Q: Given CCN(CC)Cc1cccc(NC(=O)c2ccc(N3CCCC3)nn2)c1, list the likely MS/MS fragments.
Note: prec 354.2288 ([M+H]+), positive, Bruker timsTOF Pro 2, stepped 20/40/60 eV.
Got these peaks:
Big peaks [> 30 %]: 252.1260 [C14H14N5+] 253.1331 281.1403 [C16H17N4O+] 354.2298 [C20H28N5O+]
Mid-size peaks [5–30 %]: 158.0601 [C10H8NO+] 176.0824 [C9H10N3O+] 182.0617 184.0774 211.0847 212.0828 [C12H10N3O+] 251.1182 283.1529
